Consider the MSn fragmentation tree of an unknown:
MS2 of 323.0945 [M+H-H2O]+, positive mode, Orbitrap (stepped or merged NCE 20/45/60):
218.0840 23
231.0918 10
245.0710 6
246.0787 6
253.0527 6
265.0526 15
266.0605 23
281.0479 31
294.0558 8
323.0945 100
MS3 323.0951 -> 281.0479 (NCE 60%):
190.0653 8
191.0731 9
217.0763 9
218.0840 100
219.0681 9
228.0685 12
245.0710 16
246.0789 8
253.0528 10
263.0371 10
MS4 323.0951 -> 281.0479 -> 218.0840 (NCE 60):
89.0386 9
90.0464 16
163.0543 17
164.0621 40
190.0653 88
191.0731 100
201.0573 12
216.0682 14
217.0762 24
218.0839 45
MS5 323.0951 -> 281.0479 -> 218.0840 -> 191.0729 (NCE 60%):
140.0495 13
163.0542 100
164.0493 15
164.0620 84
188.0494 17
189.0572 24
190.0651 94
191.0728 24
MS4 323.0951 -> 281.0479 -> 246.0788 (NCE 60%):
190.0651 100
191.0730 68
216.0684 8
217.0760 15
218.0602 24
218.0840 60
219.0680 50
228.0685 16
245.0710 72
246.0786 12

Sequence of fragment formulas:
C19H16ClN2O+ -(C3H6)-> C16H10ClN2O+ -(CClO)-> C15H10N2+ -(CHN)-> C14H9N+
C19H16ClN2O+ -(C3H6)-> C16H10ClN2O+ -(Cl)-> C16H10N2O+
Formula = C19H17ClN2O2
Smiles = Clc1ccc2c(c1)C(O)(c1c[nH]c3ccccc13)C(=O)N2CCC
Name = 5-chloro-1-propyl-3-hydroxy-1,3-dihydro-3,3'-(1'H,2H)-bisindol-2-one
